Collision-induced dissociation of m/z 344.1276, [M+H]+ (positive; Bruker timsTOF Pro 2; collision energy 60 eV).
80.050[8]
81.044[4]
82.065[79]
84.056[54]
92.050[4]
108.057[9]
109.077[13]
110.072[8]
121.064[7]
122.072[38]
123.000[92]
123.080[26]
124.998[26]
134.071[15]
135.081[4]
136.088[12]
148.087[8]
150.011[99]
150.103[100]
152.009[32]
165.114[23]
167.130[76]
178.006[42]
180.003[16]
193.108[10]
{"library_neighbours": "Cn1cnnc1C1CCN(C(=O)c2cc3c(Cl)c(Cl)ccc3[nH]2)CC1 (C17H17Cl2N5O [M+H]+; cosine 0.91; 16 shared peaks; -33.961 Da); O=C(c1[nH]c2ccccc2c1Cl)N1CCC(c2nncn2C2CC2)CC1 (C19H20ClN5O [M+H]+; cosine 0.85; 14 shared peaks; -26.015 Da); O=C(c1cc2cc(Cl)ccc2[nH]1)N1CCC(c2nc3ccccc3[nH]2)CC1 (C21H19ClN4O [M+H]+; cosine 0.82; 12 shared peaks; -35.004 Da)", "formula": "C17H18ClN5O", "smiles": "Cn1cnnc1C1CCN(C(=O)c2[nH]c3ccccc3c2Cl)CC1"}
